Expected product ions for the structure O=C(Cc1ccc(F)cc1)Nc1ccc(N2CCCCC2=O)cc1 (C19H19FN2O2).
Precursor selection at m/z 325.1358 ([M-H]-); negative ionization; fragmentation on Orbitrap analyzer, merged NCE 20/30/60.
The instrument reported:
mz:
109.045 135.025 159.056 189.103 215.082 325.136
Height:
48 4 3 2 3 100
ann:
[C7H6F-] - [C9H7N2O-] [C11H13N2O-] [C12H11N2O2-] [C19H18FN2O2-]
